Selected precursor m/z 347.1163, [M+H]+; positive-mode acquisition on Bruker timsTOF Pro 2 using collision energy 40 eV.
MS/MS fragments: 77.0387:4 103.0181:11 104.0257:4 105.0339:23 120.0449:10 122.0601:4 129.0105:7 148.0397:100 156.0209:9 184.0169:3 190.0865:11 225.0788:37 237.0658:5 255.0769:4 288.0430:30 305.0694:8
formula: C18H19ClN2O3
name: N1-(2-chloro-5-methoxyphenyl)-N4-(propan-2-yl)benzene-1,4-dicarboxamide
smiles: N(C(=O)c1ccc(C(=O)Nc2cc(OC)ccc2Cl)cc1)C(C)C
